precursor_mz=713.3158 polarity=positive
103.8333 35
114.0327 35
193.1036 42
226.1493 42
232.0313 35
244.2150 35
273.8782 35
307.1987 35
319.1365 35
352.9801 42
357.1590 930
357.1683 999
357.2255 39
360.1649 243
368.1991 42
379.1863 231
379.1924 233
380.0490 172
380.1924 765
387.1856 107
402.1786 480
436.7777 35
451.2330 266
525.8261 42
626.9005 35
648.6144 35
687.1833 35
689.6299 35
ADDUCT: [2M+Na]+
FORMULA: C17H23N5OS
PRECURSOR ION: C34H46N10NaO2S2+
GROUPS: amide, pyridine, thiazole
SMILES: N1(C(=O)c2cnc(CC)s2)CCCC(Nc2ccc(N)nc2)CC1
INSTRUMENT: Bruker timsTOF Pro 2
COLLISION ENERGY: 20 eV
CCS: 263.1
